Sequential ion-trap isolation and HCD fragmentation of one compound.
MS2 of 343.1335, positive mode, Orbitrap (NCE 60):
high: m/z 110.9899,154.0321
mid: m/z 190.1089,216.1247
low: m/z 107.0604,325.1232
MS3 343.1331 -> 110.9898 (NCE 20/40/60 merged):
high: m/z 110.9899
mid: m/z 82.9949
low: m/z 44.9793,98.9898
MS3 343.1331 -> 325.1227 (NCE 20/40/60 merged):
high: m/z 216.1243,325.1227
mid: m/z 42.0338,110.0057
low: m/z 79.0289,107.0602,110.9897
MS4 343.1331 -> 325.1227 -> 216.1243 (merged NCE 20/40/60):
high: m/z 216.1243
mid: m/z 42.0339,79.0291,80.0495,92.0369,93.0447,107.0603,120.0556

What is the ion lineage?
C16H19N6OS+ -(C11H16N6)-> C5H3OS+
C16H19N6OS+ -(H2O)-> C16H17N6S+ -(C5H3NS)-> C11H14N5+
ADDUCT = [M+H]+
FORMULA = C16H18N6OS
SMILES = Cc1cc(C)n(-c2ccc(NCCNC(=O)c3cccs3)nn2)n1
